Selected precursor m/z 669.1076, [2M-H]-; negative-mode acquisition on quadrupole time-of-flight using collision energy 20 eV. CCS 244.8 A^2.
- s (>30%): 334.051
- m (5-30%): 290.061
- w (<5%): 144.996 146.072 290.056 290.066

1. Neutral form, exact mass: 335.0576
2. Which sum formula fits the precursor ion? C28H25N6O10S2-
3. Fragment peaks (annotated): 290.061 C13H12N3O3S-
4. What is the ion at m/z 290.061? C13H12N3O3S-
5. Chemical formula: C14H13N3O5S
6. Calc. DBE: 10
7. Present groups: carboxylic acid, aniline nitrogen, nitrile, sulfonamide, benzene ring, furan
8. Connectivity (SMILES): CNc1ccc(C#N)cc1NS(=O)(=O)c1cc(C(=O)O)oc1C
